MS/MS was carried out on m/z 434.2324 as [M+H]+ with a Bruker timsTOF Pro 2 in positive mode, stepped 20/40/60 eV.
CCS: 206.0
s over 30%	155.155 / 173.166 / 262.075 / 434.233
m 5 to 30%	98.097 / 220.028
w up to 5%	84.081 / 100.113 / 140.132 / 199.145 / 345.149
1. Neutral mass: 433.2245
2. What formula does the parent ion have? C22H33ClN5O2+
3. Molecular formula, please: C22H32ClN5O2
4. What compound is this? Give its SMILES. CC(C)c1c(NC(=O)N2CCN(CC(C)(C)O)C(C)C2)cnn1-c1ccccc1Cl
